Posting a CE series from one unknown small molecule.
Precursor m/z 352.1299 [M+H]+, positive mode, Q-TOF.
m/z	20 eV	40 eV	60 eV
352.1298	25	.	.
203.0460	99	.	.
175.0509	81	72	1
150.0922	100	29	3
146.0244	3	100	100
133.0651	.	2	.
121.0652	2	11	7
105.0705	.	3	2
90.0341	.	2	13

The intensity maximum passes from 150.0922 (C9H12NO+) at low energy to 146.0244 (C8H4NO2+) at high energy.
{"fragments": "203.0460 C10H7N2O3+; 175.0509 C9H7N2O2+; 150.0922 C9H12NO+; 146.0244 C8H4NO2+; 121.0652 C8H9O+; 90.0341 C6H4N+", "formula": "C19H17N3O4", "smiles": "O=C(Cn1c(=O)[nH]c2ccccc2c1=O)N1CCc2ccc(O)cc2C1"}
